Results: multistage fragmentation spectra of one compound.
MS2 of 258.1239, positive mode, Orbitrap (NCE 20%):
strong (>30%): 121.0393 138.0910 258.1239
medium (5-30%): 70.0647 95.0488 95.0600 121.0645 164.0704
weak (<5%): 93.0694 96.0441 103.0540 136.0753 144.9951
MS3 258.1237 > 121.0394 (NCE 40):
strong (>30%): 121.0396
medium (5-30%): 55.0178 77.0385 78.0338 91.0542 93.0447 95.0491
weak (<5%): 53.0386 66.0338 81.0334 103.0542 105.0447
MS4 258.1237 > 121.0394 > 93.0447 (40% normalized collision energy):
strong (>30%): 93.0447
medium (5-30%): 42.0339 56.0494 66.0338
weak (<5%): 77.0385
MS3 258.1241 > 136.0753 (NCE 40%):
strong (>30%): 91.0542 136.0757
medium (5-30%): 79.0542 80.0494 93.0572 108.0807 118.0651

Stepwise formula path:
C14H16N3O2+ -(C8H11NO)-> C6H5N2O+ -(CO)-> C5H5N2+
C14H16N3O2+ -(C6H6N2O)-> C8H10NO+
Ion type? [M+H]+. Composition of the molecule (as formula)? C14H15N3O2. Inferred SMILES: O=C(Nc1ccncc1)N1CCCC1c1ccco1. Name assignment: 2-(furan-2-yl)-N-(pyridin-4-yl)pyrrolidine-1-carboxamide.
